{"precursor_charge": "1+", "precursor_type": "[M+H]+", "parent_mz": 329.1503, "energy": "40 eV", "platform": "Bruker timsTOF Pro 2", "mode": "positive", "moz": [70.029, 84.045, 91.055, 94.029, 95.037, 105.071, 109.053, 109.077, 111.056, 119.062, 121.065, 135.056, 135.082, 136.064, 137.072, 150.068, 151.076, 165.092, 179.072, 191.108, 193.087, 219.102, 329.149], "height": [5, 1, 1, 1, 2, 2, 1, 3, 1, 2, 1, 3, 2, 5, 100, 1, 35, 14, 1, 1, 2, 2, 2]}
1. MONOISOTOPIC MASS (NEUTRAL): 328.1423
2. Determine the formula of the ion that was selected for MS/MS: C18H21N2O4+
3. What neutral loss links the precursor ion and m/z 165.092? C8H8N2O2
4. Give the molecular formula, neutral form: C18H20N2O4
5. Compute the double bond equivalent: 10
6. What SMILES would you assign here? COc1cc(CCC(=O)N2CCOc3ccncc32)cc(OC)c1
